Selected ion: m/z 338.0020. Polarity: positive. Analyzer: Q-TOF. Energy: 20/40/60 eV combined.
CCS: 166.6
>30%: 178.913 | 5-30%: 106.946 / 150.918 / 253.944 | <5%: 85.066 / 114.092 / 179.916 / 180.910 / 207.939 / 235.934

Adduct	[M+H]+
Candidate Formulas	C12H13Cl2NO4S (+1.5 ppm), C9HF2N9O2S (+1.6 ppm), C9H9FN3O6PS (+4.0 ppm), C10H6F3N3O5S (-9.8 ppm); 102 CHNOPSFCl formulas within 10 ppm
Formula	C12H13Cl2NO4S
Smiles	O=C(c1cc(Cl)sc1Cl)N(CC(=O)O)C1CCOCC1
